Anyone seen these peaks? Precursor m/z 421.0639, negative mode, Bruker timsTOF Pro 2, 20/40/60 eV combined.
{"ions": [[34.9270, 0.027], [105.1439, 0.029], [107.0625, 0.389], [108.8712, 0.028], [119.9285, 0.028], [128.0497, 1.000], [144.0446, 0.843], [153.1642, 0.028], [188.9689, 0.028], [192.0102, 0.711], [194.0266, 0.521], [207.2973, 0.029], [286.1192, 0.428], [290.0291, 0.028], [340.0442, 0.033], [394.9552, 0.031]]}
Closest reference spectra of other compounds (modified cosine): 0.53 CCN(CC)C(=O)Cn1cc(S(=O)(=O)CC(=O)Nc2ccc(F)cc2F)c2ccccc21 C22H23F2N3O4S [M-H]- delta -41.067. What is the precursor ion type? [M+HCOO]-. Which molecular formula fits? C18H17ClN2O3S. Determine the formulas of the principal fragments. 194.0266 C9H8NO2S-, 128.0497 C9H6N-. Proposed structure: Clc1ccc(C(CO)N(C)S(=O)(=O)c2cccc3cnccc23)cc1. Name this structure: N-[1-(4-chlorophenyl)-2-hydroxyethyl]-N-methylisoquinoline-5-sulfonamide.
